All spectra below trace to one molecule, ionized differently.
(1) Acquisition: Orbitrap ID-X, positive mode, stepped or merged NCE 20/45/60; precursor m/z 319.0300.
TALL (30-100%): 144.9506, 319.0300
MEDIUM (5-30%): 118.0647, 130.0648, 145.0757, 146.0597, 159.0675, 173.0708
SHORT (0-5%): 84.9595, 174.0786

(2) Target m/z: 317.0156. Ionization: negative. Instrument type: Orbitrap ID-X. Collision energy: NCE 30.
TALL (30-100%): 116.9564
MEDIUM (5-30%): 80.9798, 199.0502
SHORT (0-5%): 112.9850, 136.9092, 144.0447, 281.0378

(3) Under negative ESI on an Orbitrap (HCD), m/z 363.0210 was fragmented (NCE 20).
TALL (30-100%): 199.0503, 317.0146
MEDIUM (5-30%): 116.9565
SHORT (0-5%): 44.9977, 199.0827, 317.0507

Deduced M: 318.0227 from 319.0300 as [M+H]+; 318.0229 from 317.0156 as [M-H]-; 318.0228 from 363.0210 as [M+HCOO]-.
Formula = C15H11ClN2O2S
Fragments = from the [M+HCOO]- precursor, 317.0146 C15H10ClN2O2S-; 116.9565 C4H2ClS-
Smiles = O=C(NCc1ccnc(-c2ccco2)c1)c1ccc(Cl)s1
